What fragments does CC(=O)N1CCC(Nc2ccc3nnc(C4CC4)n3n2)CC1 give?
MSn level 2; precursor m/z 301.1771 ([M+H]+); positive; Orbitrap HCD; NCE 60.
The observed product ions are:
mid-size peaks: 42.034 [C2H4N+], 55.054 [C4H7+], 67.054 [C5H7+], 70.065 [C4H8N+], 81.044, 82.065 [C5H8N+], 112.075 [C6H10NO+], 188.093 [C9H10N5+]
big peaks: 54.034 [C3H4N+], 56.049 [C3H6N+], 84.080 [C5H10N+], 176.093 [C8H10N5+]
